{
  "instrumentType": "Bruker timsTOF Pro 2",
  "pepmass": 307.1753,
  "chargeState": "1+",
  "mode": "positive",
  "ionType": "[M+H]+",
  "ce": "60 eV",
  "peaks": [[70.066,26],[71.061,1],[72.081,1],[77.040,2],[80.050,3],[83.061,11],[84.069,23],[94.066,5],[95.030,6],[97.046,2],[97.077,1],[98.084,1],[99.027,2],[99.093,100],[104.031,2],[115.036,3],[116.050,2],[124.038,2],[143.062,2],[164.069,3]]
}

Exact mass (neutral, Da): 306.1667. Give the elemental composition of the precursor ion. C13H22F3N4O+. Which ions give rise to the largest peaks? 99.093 C5H11N2+; 94.066 C6H8N+; 84.069 C4H8N2+; 83.061 C4H7N2+; 70.066 C4H8N+. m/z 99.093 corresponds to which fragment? C5H11N2+. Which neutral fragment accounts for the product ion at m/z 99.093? C8H11F3N2O. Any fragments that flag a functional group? 70.066 = pyrrolinium (proline/pyrrolidine immonium). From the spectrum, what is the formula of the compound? C13H21F3N4O. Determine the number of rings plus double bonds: 4. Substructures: amide, secondary amine, tertiary amine, piperidine, piperazine, pyrrolidine, trifluoromethyl. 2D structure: C1C2(CNC(=O)CN3CCNCC3)CNCC12C(F)(F)F.
